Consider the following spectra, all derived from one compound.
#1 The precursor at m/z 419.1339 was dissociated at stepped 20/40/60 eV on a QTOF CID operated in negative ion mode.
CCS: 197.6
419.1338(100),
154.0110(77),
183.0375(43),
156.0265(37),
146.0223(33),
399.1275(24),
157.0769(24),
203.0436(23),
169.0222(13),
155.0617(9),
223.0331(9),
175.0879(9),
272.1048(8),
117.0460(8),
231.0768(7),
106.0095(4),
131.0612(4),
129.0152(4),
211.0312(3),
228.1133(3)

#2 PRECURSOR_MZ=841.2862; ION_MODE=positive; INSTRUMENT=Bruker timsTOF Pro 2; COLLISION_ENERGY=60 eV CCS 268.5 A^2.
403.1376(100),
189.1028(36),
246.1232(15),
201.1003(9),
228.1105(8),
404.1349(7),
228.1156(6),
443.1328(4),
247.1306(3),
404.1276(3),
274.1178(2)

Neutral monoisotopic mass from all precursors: 420.1412 from 419.1339 as [M-H]-, 420.1395 from 841.2862 as [2M+H]+.
{"formula": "C20H19F3N4O3", "fragments": "from the [2M+H]+ precursor, 403.1376 C20H18F3N4O2+, 246.1232 C13H16N3O2+, 189.1028 C11H13N2O+", "smiles": "O=C(CNc1ccccc1N1CCCC1=O)NCC(=O)Nc1ccc(F)c(F)c1F", "name": "2-{[2-(2-oxopyrrolidin-1-yl)phenyl]amino}-N-{[(2,3,4-trifluorophenyl)carbamoyl]methyl}acetamide"}
